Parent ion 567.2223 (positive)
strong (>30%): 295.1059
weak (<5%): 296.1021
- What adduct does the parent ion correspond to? [2M+Na]+
- Which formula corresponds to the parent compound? C15H16N2O3
- What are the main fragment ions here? 295.1059 C15H16N2NaO3+
- MS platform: Bruker timsTOF Pro 2
- Which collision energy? 20 eV
- Collision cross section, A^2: 233.2
